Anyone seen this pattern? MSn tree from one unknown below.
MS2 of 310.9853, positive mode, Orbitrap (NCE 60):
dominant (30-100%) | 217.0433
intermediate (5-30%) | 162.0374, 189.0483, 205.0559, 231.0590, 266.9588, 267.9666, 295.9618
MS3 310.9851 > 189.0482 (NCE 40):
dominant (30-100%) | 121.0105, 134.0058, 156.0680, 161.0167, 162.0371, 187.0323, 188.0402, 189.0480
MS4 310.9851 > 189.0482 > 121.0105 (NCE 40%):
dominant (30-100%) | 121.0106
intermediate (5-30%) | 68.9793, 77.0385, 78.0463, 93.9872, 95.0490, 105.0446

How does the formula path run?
C12H12BrN2OS+ -(C2H3BrO)-> C10H9N2S+
1. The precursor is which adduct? [M+H]+
2. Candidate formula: C12H11BrN2OS
3. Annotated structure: c1(C2=CSC3=NCCN23)ccc(OC)c(Br)c1
